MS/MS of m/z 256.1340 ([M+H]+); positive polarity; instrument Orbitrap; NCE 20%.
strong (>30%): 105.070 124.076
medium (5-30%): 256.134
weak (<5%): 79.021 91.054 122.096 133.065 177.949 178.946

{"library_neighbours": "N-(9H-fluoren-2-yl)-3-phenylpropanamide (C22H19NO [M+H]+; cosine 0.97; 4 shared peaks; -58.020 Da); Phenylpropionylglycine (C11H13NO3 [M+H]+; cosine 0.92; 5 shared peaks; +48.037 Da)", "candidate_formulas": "C11H20F3NS (-0.5 ppm), C7H19FN5O2P (+2.7 ppm), C16H17NO2 (+3.1 ppm), C6H15F2N7O2 (+4.7 ppm); 9 CHNOPSFCl formulas within 5 ppm", "formula": "C16H17NO2", "precursor_ion": "C16H18NO2+", "fragments": "124.076 C7H10NO+; 105.070 C8H9+", "smiles": "c1(O)ccc(C)cc1NC(=O)CCc1ccccc1", "name": "N-(2-hydroxy-5-methylphenyl)-3-phenylpropanamide"}
